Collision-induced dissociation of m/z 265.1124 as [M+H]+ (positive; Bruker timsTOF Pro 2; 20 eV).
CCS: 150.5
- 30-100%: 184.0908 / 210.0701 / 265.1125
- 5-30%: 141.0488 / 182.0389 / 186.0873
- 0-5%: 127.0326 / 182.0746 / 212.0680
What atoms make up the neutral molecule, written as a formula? C12H16N4OS
Enter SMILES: C#CCNC(=O)N1CCCN(c2nccs2)CC1
Identified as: N-(prop-2-yn-1-yl)-4-(1,3-thiazol-2-yl)-1,4-diazepane-1-carboxamide
